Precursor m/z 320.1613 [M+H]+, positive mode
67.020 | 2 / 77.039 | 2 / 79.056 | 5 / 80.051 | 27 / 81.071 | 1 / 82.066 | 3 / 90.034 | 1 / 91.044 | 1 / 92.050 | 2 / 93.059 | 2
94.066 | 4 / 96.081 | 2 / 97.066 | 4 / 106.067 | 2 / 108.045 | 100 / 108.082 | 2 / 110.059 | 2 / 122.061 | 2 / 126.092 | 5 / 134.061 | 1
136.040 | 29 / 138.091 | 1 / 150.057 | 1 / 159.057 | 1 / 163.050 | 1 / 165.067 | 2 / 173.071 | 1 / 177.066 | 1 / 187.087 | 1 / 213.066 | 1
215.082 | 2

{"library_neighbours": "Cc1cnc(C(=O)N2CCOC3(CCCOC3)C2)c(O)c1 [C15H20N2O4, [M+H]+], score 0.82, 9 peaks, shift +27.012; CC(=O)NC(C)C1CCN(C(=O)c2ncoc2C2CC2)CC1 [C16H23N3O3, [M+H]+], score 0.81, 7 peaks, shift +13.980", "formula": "C16H21N3O4", "groups": "amide; pyridine; pyrrolidine", "smiles": "CNC(=O)C12CCOCC1CN(C(=O)c1cc(C)nc(O)c1)C2", "instrument": "Bruker timsTOF Pro 2", "collision_energy": "60 eV", "ccs": "180.0"}
